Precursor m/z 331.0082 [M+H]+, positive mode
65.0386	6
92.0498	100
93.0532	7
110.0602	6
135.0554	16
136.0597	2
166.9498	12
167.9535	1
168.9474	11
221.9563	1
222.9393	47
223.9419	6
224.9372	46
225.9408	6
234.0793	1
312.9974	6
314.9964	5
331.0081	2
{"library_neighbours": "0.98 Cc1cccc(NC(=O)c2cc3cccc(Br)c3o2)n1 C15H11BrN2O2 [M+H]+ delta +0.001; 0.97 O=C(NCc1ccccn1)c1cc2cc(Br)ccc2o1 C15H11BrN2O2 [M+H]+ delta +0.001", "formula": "C15H11BrN2O2", "fragments": "312.9974 C15H10BrN2O+; 222.9393 C9H4BrO2+; 166.9498 C7H4Br+; 135.0554 C7H7N2O+; 92.0498 C6H6N+", "smiles": "Cc1cccc(NC(=O)c2cc3cc(Br)ccc3o2)n1", "name": "5-bromo-N-(6-methylpyridin-2-yl)-1-benzofuran-2-carboxamide", "instrument": "Bruker timsTOF Pro 2", "collision_energy": "40 eV", "ccs": "168.7"}
